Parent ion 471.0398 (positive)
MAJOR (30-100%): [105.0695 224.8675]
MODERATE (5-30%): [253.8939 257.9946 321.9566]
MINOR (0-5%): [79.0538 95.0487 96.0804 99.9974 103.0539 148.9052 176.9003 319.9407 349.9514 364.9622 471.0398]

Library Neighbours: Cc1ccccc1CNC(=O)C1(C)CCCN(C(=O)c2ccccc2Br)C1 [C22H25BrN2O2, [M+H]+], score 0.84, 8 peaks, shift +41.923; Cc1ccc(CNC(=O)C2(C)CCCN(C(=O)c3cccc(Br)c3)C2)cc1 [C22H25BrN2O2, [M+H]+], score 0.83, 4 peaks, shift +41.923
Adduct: [M+H]+
Neutral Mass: 470.0333
Formula: C19H23BrN2O3S2
Precursor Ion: C19H24BrN2O3S2+
Fragments: 364.9622 C11H14BrN2O3S2+; 349.9514 C11H13BrNO3S2+; 321.9566 C10H13BrNO2S2+; 319.9407 C10H11BrNO2S2+; 253.8939 C5H5BrNO2S2+; 224.8675 C4H2BrO2S2+; 105.0695 C8H9+; 79.0538 C6H7+
Smiles: c1(Br)ccc(S(=O)(=O)N2CCC(C)(C(=O)NCc3ccccc3C)CC2)s1
Name: 1-[(5-BROMOTHIOPHEN-2-YL)SULFONYL]-4-METHYL-N-[(2-METHYLPHENYL)METHYL]PIPERIDINE-4-CARBOXAMIDE
Instrument: Orbitrap ID-X
Collision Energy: merged NCE 20/30/60
